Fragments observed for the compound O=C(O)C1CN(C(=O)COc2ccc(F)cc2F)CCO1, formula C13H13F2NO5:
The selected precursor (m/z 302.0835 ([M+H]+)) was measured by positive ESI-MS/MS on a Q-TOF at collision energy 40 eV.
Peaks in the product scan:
144.0657 (6.6),
143.0308 (66.7),
130.0511 (4.9),
128.0711 (52.3),
127.0631 (47.9),
116.0712 (9.1),
115.0359 (33.9),
113.0207 (14.8),
100.0394 (8.1),
99.0681 (11.6),
98.0608 (10.4),
95.0293 (15.0),
86.0602 (100.0),
85.0523 (14.1),
82.0287 (4.8),
70.0289 (15.0)
Collision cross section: 161.9
